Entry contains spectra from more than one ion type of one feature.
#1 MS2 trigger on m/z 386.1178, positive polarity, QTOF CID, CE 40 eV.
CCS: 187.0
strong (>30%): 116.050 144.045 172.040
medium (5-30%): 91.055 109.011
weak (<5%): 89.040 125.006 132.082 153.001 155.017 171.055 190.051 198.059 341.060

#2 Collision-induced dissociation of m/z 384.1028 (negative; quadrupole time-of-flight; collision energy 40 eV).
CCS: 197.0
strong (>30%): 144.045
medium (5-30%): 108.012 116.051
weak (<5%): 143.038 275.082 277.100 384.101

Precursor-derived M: 385.1105 from 386.1178 as [M+H]+, 385.1101 from 384.1028 as [M-H]-.
- Give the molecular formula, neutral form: C19H19N3O4S
- Top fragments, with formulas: from the [M-H]- precursor, 144.045 C9H6NO-; 116.051 C8H6N-; 108.012 C2H6NO2S-
- Name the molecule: N-{[2-(dimethylsulfamoyl)phenyl]methyl}-2-hydroxyquinoline-4-carboxamide
- Structure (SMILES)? CN(C)S(=O)(=O)c1ccccc1CNC(=O)c1cc(O)nc2ccccc12
